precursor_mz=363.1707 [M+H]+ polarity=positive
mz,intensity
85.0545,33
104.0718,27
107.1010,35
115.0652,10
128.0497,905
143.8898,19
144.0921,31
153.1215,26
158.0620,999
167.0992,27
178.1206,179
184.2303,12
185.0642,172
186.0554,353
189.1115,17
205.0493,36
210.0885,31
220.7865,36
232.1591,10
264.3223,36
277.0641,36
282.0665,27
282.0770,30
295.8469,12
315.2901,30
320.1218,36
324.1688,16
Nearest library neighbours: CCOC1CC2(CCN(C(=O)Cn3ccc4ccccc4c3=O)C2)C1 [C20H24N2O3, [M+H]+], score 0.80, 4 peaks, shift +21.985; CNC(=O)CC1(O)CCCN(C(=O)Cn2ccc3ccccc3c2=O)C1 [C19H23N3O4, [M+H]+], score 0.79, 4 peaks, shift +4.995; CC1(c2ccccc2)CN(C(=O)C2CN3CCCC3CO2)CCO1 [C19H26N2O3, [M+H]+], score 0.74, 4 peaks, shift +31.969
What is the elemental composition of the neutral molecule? C22H22N2O3
Determine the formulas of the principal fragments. 282.0770 C19H10N2O+, 186.0554 C11H8NO2+, 178.1206 C11H16NO+, 144.0921 C11H12+, 128.0497 C9H6N+
Predicted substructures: amide, methoxy, benzene ring, pyridine
Which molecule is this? 2-[2-(7-methoxy-2,3,4,5-tetrahydro-1H-2-benzazepin-2-yl)-2-oxoethyl]-1,2-dihydroisoquinolin-1-one
Canonical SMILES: COc1ccc2c(c1)CCCN(C(=O)Cn1ccc3ccccc3c1=O)C2
Which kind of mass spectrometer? Bruker timsTOF Pro 2
Which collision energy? 20/40/60 eV combined
CCS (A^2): 250.5
